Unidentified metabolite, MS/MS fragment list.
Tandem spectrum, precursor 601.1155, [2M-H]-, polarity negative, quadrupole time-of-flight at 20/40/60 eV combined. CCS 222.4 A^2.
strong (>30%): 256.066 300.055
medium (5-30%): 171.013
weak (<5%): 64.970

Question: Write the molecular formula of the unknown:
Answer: C12H15NO6S
Question: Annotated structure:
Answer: COc1ccc(S(=O)(=O)N2CC(C(=O)O)C2)c(OC)c1
